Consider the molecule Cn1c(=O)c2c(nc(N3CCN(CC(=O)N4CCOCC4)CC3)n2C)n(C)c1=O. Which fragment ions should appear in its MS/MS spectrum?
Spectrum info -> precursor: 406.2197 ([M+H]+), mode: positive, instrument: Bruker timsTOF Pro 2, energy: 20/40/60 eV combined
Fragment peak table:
406.220/1.00
291.157/0.46
236.114/0.24
210.099/0.16
179.093/0.16
82.065/0.13
234.099/0.13
70.065/0.10
80.049/0.06
177.077/0.05
83.060/0.04
164.070/0.04
Ion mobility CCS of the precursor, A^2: 197.2
